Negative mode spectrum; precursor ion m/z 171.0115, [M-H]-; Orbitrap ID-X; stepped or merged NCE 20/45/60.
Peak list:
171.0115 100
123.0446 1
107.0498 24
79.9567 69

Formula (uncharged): C7H8O3S
Class-specific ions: 79.9567 = SO3 radical anion
What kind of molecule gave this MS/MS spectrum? Benzenesulfonic acids and derivatives
Assigned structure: Cc1ccc(S(=O)(=O)O)cc1
Identify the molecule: P-toluenesulfonic acid
